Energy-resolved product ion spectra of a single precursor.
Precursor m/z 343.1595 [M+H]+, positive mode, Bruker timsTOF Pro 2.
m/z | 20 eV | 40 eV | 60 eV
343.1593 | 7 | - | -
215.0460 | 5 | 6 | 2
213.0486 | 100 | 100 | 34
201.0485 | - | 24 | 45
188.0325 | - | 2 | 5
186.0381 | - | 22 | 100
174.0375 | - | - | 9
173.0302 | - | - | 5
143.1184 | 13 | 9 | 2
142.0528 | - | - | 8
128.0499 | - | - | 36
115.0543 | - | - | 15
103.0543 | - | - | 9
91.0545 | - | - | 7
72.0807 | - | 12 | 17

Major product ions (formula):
213.0486 C12H9N2S+, 201.0485 C11H9N2S+, 143.1184 C7H15N2O+, 72.0807 C4H10N+
Formula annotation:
C18H22N4OS
Structure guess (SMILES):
CC(C)NC(=O)CN(C)Cc1c(-c2ccccc2)nc2sccn12
